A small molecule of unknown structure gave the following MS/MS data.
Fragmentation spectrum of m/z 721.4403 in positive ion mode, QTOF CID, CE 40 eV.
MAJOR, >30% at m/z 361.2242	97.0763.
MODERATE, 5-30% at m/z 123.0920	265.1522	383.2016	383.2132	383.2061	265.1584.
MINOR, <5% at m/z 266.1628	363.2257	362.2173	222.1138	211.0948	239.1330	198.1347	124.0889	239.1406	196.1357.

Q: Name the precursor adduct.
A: [2M+H]+
Q: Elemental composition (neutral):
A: C19H28N4O3
Q: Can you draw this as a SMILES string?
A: COc1ccc(CCCNC(=O)NC(C)c2cnn(C)c2C)cc1OC
